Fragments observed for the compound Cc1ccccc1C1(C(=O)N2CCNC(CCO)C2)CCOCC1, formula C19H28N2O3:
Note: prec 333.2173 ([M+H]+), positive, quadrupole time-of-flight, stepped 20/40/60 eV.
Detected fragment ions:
105.070 338 C8H9+
117.070 233 C9H9+
119.086 226 C9H11+
131.086 384 C10H11+
145.102 194 C11H13+
157.102 188 C12H13+
175.113 699 C12H15O+
333.218 999 C19H29N2O3+
